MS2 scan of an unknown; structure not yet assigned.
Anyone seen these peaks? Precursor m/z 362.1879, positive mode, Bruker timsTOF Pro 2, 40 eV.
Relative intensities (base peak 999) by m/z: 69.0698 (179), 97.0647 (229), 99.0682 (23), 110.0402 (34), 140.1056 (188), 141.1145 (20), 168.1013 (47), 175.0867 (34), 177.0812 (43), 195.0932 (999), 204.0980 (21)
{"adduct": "[M+H]+", "neutral_mass": "361.1802", "precursor_ion": "C19H25FN3O3+", "formula": "C19H24FN3O3", "groups": "amide, lactam, benzene ring, aryl fluoride", "smiles": "CC(NC(=O)C1CCCC1)C(=O)Nc1ccc(F)c(N2CCCC2=O)c1"}
